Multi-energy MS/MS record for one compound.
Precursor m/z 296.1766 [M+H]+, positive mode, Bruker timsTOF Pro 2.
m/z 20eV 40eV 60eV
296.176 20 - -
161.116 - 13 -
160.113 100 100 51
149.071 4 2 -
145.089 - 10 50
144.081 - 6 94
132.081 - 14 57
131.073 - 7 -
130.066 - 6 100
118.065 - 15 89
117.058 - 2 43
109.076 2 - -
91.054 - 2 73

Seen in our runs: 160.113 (C11H14N+) tops the low-energy scan, 130.066 (C9H8N+) tops the high-energy scan.
- Assign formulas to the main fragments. 160.113 C11H14N+; 145.089 C10H11N+; 144.081 C10H10N+; 132.081 C9H10N+; 130.066 C9H8N+; 118.065 C8H8N+; 117.058 C8H7N+; 91.054 C7H7+
- Give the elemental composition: C18H21N3O
- Deduced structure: C(C(=O)NCc1ccccn1)N1CCCCc2ccccc21
- Identify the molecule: N-[(pyridin-2-yl)methyl]-2-(2,3,4,5-tetrahydro-1H-1-benzazepin-1-yl)acetamide
